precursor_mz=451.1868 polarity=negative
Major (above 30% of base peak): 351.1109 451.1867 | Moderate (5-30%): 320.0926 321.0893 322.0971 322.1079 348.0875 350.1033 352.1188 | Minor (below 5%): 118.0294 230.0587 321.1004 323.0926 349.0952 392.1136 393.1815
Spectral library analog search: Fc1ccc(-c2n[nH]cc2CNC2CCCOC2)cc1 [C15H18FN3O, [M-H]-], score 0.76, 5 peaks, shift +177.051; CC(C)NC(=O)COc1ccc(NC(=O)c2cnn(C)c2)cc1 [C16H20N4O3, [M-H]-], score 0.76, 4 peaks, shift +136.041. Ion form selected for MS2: [M-H]-. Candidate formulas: C28H33ClOS (0.0 ppm), C26H24N6O2 (-4.4 ppm), C22H38Cl2O3S (+4.9 ppm), C28H30ClFO2 (+5.0 ppm); 100 CHNOPSFCl formulas within 5 ppm. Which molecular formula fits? C26H24N6O2. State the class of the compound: Diazanaphthalenes / Benzodiazines. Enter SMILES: CC(C)NC(=O)COc1cccc(-c2nc(Nc3ccc4[nH]ncc4c3)c3ccccc3n2)c1. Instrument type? Orbitrap ID-X, MSn scans merged into one pseudo-MS2. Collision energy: merged NCE 20/40/45/60.
